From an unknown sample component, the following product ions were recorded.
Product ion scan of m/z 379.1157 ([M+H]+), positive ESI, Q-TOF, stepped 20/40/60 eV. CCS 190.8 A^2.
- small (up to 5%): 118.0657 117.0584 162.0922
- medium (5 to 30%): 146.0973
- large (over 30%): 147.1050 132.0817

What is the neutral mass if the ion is [M+H]+? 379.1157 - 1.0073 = 378.1084 Da.
146 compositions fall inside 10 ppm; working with C18H22N2O3S2 (+3.3 ppm; RDBE 9).
Subformula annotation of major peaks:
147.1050 C10H13N+, loss of C8H10NO3S2
146.0973 C10H12N+, loss of C8H11NO3S2
132.0817 C9H10N+, loss of C9H13NO3S2
118.0657 C8H8N+, loss of C10H15NO3S2
Fragment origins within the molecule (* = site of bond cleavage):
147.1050 *N1CCc2cccc(CC)c21
146.0973 *N1CCc2cccc(CC)c21
132.0817 *Cc1cccc2c1N(*)CC2
118.0657 *c1cccc2c1N(*)CC2
Here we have N-(2-{5-[(7-ethyl-2,3-dihydro-1H-indol-1-yl)sulfonyl]thiophen-2-yl}ethyl)acetamide, C18H22N2O3S2, whose SMILES is CCc1cccc2c1N(S(=O)(=O)c1ccc(CCNC(C)=O)s1)CC2.
